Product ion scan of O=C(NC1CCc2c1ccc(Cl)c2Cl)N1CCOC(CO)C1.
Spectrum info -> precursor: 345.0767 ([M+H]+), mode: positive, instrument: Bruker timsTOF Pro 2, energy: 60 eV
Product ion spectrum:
tall (> 30 %) | 115.0547,149.0160,150.0238
medium (5–30 %) | 74.0602,100.0760,151.0182,184.9924
short (≤ 5 %) | 82.0652,114.0461,118.0868
